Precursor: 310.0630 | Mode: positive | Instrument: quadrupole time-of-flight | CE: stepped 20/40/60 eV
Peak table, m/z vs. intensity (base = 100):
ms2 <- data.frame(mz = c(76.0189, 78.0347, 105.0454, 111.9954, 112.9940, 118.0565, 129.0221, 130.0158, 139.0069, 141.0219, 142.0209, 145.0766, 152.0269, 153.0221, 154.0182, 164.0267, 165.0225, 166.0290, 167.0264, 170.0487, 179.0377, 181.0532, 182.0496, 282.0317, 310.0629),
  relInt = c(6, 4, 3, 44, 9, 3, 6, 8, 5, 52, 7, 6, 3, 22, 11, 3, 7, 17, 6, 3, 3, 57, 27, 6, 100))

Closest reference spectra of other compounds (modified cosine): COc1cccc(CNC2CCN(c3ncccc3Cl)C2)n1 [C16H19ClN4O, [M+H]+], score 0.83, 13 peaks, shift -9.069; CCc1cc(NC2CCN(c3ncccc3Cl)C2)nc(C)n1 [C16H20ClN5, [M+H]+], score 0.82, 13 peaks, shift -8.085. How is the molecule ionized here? [M+H]+. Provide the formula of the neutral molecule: C13H13Cl2N5. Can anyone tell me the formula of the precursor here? C13H14Cl2N5+. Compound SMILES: Clc1cnc(NC2CCN(c3ncccc3Cl)C2)nc1. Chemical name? 5-chloro-N-[1-(3-chloropyridin-2-yl)pyrrolidin-3-yl]pyrimidin-2-amine.
